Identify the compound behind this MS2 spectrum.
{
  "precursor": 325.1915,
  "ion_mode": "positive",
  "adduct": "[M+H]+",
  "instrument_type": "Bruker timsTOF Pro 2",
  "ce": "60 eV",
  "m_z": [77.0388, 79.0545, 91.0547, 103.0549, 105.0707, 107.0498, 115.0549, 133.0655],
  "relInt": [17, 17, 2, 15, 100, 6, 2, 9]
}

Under [M+H]+, neutral M equals 325.1915 - 1.0073 = 324.1842 Da.
Of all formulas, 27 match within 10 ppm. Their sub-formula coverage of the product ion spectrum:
C20H24N2O2 +1.4 ppm, 100%
C17H25FN2O3 -2.2 ppm, 100%
C18H29O3P -3.7 ppm, 100%
C13H21FN8O +6.1 ppm, 100%
C17H28N2O2S -9.0 ppm, 100%
Fragments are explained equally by C20H24N2O2 and C18H29O3P; identified formula C20H24N2O2 (+1.4 ppm, RDBE 10).
Going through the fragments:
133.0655 C9H9O+, loss of C11H16N2O
107.0498 C7H7O+, loss of C13H18N2O
105.0707 C8H9+, loss of C12H16N2O2
103.0549 C8H7+, loss of C12H18N2O2
79.0545 C6H7+, loss of C14H18N2O2
77.0388 C6H5+, loss of C14H20N2O2; phenyl
Rough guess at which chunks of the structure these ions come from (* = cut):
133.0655 *CC1COc2ccccc21
107.0498 *COc1ccccc1*
105.0707 *Cc1ccccc1C
103.0549 *Cc1ccccc1C
Verdict: Cc1ccccc1CC(C)NC(=O)NCC1COc2ccccc21 (formula C20H24N2O2).
Note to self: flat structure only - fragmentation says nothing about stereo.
